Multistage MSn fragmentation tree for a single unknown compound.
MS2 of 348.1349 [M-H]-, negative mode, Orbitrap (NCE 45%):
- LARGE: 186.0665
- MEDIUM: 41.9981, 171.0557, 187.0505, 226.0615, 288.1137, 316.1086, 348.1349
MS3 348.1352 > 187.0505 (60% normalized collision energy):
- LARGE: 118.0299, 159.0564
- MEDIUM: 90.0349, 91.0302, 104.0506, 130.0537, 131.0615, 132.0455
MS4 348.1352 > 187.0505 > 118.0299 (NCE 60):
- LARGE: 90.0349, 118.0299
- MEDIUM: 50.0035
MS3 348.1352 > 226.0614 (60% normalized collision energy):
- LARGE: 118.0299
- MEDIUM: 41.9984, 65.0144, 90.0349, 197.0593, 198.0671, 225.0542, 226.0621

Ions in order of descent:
C20H18N3O3- -(C8H10O)-> C12H8N3O2-
- Anyone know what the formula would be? C20H19N3O3
- Putative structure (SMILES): c1ccc(OC)c(CCC(=O)Nc2cnc(-c3cccc(O)c3)nc2)c1
